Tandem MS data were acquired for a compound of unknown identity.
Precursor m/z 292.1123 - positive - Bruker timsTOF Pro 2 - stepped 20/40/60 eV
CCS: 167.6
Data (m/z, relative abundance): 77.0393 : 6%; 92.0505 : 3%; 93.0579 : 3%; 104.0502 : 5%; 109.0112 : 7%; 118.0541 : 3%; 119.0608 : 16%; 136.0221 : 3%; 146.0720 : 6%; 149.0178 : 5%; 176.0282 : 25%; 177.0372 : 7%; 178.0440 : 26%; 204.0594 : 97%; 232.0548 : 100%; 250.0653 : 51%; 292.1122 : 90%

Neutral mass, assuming [M+H]+: 292.1123 - 1.0073 = 291.1050 Da.
Searched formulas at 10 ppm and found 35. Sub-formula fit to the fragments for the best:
C14H17N3O2S +3.0 ppm, 99%
C13H19ClFNO3 +4.4 ppm, 89%
C11H15F2N3O4 +6.7 ppm, 95%
Fragment-based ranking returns C14H17N3O2S; error = +3.0 ppm, RDBE = 8.
Product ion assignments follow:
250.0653 C11H12N3O2S+, loss of propene (C3H6)
232.0548 C11H10N3OS+, loss of C3H8O
204.0594 C10H10N3S+, loss of C4H8O2
178.0440 C8H8N3S+, loss of C6H10O2
176.0282 C8H6N3S+, loss of C6H12O2
Structural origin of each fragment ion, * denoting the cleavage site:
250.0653 *OC(=O)C(C)Sc1ncn(-c2ccccc2)n1
232.0548 *C(=O)C(C)Sc1ncn(-c2ccccc2)n1
204.0594 *C(C)Sc1ncn(-c2ccccc2)n1
178.0440 *Sc1ncn(-c2ccccc2)n1
These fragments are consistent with propyl 2-[(1-phenyl-1H-1,2,4-triazol-3-yl)sulfanyl]propanoate, C14H17N3O2S (CCCOC(=O)C(C)Sc1ncn(-c2ccccc2)n1).
